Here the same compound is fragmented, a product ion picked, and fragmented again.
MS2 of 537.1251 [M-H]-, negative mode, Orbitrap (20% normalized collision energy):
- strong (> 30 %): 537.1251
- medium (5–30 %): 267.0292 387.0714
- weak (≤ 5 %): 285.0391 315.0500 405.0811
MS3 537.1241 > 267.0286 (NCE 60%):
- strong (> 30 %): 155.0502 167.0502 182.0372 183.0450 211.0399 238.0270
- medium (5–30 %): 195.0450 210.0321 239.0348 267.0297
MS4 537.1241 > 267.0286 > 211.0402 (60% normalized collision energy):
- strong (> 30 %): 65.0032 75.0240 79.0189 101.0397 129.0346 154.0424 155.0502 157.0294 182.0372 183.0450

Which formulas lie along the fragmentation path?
C24H25O14- -(C9H18O9)-> C15H7O5- -(C2O2)-> C13H7O3-
- Suggest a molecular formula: C24H26O14
- NP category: Shikimates and Phenylpropanoids / Xanthones / Plant xanthones
- Which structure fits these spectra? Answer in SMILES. O=c1c2cc(O)ccc2oc2cc(O)c(C3OC(CO)C(O)C(O)C3OC3OCC(O)(CO)C3O)c(O)c12
- Name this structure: Sibiricaxanthone B
- Organism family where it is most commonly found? Polygalaceae
